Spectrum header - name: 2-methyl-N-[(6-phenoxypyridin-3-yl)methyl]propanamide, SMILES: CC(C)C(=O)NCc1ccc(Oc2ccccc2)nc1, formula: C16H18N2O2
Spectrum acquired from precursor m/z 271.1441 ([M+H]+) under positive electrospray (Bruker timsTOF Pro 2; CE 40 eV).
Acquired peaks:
80.050 154; 108.045 480; 108.069 157; 129.071 135; 156.082 295; 184.077 1000; 199.088 266; 271.145 143
CCS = 167.9
